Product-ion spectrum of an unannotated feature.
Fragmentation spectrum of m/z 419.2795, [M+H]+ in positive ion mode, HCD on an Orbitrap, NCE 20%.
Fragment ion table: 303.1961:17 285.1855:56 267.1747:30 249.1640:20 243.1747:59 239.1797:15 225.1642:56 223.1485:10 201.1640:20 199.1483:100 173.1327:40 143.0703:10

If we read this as [M+H]+, the neutral should be 419.2795 - 1.0073 = 418.2722 Da.
Exam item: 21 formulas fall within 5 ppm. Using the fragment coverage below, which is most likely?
C25H38O5 +0.7 ppm, 86%
C26H34N4O -2.5 ppm, 81%
C26H39FOS +4.0 ppm, 76%
C13H33F3N10O2 -4.3 ppm, 80%
A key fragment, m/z 285.1855, matches C19H25O2+ derived from C25H38O5 and has no counterpart in C26H34N4O.
The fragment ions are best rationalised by C25H38O5 (delta +0.7 ppm, RDBE 7).
MS2 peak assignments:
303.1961 C19H27O3+, loss of C6H12O2
285.1855 C19H25O2+, loss of C6H14O3
267.1747 C19H23O+, loss of C6H16O4
249.1640 C19H21+, loss of C6H18O5
243.1747 C17H23O+, loss of C8H16O4
225.1642 C17H21+, loss of C8H18O5
201.1640 C15H21+, loss of C10H18O5
199.1483 C15H19+, loss of C10H20O5
173.1327 C13H17+, loss of C12H22O5
NPClassifier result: Polyketides / Cyclic polyketides
What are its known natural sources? Neosartorya udagawae, Aspergillus udagawae
These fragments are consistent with simvastatin, C25H38O5 (CCC(C)(C)C(=O)OC1CC(C)C=C2C=CC(C)C(CCC3CC(O)CC(=O)O3)C21).
